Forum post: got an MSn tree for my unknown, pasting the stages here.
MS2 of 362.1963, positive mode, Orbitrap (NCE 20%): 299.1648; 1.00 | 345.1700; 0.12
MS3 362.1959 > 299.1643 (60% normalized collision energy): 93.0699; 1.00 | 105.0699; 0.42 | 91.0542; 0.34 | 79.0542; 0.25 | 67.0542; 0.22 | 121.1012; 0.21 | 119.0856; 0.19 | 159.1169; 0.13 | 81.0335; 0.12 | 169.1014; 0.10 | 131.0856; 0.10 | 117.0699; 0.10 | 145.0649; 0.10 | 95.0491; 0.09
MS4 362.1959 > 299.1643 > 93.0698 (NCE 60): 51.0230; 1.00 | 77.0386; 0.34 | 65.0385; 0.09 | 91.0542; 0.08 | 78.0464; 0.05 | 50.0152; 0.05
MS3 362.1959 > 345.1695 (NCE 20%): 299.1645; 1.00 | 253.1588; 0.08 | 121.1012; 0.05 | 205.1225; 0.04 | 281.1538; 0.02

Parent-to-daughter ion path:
C20H28NO5+ -(CH5NO2)-> C19H23O3+ -(C12H14O3)-> C7H9+
C20H28NO5+ -(H3N)-> C20H25O5+
Adduct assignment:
[M+NH4]+
Formula:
C20H24O5
Best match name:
Isochiliolide lactone
Annotation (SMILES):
CC1CCC2(C)C3(C)CCC2(OC3=O)C12CC(c1ccoc1)OC2=O
